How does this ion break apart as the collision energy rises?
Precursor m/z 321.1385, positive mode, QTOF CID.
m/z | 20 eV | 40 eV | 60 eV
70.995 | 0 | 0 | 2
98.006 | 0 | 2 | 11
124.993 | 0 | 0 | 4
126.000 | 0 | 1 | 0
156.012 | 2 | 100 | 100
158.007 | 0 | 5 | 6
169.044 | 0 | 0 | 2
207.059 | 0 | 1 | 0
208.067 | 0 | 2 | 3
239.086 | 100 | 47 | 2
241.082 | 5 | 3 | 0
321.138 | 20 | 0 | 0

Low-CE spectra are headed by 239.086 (C11H15N2O2S+); high-CE spectra are headed by 156.012 (C6H6NO2S+).
1. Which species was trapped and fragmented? [M+H]+
2. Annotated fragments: 239.086 C11H15N2O2S+, 156.012 C6H6NO2S+, 98.006 C4H4NS+
3. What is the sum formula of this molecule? C15H20N4O2S
4. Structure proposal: COCc1nc(C(=O)N2CCCC2Cn2cc(C)cn2)cs1
